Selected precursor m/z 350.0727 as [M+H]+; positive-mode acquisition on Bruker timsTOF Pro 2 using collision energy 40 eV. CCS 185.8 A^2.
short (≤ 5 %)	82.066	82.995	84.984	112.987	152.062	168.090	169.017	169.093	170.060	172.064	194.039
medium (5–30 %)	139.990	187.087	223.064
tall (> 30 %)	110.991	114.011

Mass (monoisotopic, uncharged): 349.0652. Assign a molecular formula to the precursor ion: C16H17ClN3O2S+. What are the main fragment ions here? 139.990 C6H3ClNO+; 114.011 C5H5ClN+; 110.991 C5H3OS+. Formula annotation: C16H16ClN3O2S. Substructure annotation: amide; pyridine; piperidine; thiophene; aryl chloride. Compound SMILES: c1(C(=O)NC2CCN(C(=O)c3ccncc3Cl)CC2)ccsc1.
